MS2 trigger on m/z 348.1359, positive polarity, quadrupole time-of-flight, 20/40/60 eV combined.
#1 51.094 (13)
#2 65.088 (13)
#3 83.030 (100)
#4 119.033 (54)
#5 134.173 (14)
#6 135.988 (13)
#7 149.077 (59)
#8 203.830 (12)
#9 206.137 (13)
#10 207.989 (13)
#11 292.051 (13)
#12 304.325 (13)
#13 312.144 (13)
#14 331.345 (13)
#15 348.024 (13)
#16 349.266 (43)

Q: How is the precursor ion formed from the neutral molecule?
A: [M+H]+
Q: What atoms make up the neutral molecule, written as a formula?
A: C17H18FN3O4
Q: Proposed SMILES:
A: Cc1c(C(=O)N2CCOC(CC(=O)O)C2)cnn1-c1ccccc1F
